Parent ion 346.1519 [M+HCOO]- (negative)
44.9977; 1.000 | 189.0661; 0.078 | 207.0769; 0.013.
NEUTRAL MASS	301.1539
FORMULA	C15H19N5O2
PRECURSOR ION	C16H20N5O4-
FRAGMENTS	189.0661 C10H9N2O2-
RDBE	9
GROUPS	amide; urea; benzene ring; pyrazole
SMILES	Cc1cn(C)nc1NC(=O)NCCc1cccc(C(N)=O)c1
INSTRUMENT	Orbitrap ID-X
COLLISION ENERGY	NCE 20
